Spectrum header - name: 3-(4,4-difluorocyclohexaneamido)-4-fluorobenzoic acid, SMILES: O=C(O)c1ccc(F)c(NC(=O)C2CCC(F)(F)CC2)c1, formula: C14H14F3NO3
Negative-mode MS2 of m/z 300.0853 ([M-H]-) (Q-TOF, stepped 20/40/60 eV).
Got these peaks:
[110.0414 0.084 C6H5FN-, 144.0458 0.056 C9H6NO-, 196.0768 0.048, 216.0838 0.045, 236.0904 0.035, 256.0950 1.000 C13H13F3NO-, 280.0787 0.103 C14H12F2NO3-, 300.0850 0.315 C14H13F3NO3-]
